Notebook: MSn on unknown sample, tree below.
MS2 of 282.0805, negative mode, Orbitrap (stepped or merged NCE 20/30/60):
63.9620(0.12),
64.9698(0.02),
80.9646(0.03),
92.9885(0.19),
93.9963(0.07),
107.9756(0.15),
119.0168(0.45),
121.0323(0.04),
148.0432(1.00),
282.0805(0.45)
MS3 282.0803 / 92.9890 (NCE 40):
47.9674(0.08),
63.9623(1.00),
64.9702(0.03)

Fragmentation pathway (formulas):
C13H16NO4S-, minus C12H13O2 gives CH3NO2S-
1. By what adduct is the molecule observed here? [M-H]-
2. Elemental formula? C13H17NO4S
3. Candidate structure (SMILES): CN(Cc1ccc(C(=O)O)cc1)S(=O)(=O)CC1CC1
